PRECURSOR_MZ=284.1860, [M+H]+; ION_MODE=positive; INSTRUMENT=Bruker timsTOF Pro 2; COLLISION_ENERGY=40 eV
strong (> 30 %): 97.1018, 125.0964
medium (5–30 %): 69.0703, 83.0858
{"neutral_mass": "283.1784", "precursor_ion": "C15H26NO4+", "fragments": "125.0964 C8H13O+; 97.1018 C7H13+; 83.0858 C6H11+; 69.0703 C5H9+", "formula": "C15H25NO4", "rdbe": "4", "groups": "ester, amide, methoxy", "smiles": "COC(=O)C1(NC(=O)C2C(C)(C)C2(C)C)CCOCC1"}
